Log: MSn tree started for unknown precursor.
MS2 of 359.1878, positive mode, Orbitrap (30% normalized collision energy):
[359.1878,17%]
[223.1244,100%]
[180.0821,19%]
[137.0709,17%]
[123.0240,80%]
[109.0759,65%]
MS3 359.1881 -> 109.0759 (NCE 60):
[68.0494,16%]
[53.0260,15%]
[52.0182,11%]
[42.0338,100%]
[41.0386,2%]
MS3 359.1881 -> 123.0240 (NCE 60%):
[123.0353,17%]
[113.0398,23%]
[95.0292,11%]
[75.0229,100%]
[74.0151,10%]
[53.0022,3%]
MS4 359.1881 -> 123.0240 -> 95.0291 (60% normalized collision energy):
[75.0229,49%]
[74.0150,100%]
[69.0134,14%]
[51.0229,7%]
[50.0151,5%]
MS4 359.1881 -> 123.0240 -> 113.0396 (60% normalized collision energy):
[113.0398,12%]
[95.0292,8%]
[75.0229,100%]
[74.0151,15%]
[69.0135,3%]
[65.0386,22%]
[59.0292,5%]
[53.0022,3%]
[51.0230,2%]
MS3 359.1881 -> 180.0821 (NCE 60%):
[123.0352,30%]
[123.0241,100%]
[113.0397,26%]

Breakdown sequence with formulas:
C19H24FN4O2+ -(C13H15FN2O2)-> C6H9N2+
C19H24FN4O2+ -(C12H20N4O)-> C7H4FO+ -(CO)-> C6H4F+
C19H24FN4O2+ -(C9H13N3O)-> C10H11FNO+
Anyone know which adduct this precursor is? [M+H]+. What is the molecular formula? C19H23FN4O2. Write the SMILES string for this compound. Cc1n[nH]c(C)c1CC(=O)N1CCCN(C(=O)c2ccc(F)cc2)CC1.
